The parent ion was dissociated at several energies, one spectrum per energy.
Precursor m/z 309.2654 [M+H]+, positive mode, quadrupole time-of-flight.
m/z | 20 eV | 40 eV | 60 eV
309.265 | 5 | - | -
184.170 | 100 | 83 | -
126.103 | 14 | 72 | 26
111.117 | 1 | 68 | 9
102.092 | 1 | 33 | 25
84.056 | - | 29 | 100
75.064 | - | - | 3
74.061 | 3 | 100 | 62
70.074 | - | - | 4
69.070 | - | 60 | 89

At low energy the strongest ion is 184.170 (C11H22NO+), but at high energy 84.056 (C3H6N3+) outgrows it.
FRAGMENTS: 184.170 C11H22NO+; 126.103 C6H12N3+; 111.117 C8H15+; 102.092 C5H12NO+; 84.056 C3H6N3+; 74.061 C3H8NO+; 69.070 C5H9+
FORMULA: C17H32N4O
SMILES: CCCn1c(C)nnc1CN(CCO)C(C)C1CCCCC1
NAME: 2-[(1-cyclohexylethyl)[(5-methyl-4-propyl-4H-1,2,4-triazol-3-yl)methyl]amino]ethan-1-ol
